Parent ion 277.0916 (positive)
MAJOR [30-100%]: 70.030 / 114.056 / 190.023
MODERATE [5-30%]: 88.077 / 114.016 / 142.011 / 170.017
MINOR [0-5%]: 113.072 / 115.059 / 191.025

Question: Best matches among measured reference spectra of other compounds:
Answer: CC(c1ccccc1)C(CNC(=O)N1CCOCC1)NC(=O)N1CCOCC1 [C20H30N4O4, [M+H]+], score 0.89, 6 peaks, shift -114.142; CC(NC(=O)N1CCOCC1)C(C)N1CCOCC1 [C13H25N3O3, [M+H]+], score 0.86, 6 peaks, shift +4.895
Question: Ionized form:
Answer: [M+H]+
Question: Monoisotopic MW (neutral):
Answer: 276.0834
Question: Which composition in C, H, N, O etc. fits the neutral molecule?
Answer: C10H11F3N4O2
Question: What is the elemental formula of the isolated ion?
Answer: C10H12F3N4O2+
Question: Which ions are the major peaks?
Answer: 190.023 C6H3F3N3O+; 114.056 C5H8NO2+; 88.077 C4H10NO+; 70.030 C3H4NO+
Question: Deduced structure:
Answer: O=C(Nc1ccc(C(F)(F)F)nn1)N1CCOCC1
Question: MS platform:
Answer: Bruker timsTOF Pro 2
Question: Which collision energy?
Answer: 40 eV
Question: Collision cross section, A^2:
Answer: 158.5
